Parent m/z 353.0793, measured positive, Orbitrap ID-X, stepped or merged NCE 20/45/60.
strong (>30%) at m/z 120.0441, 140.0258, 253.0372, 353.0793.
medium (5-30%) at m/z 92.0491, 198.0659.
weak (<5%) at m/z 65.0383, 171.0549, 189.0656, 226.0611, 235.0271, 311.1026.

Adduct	[M+H]+
Formula	C18H13ClN4O2
Smiles	NC1=C(c2nc(=O)c3ccccc3[nH]2)C(=O)CN1c1ccc(Cl)cc1
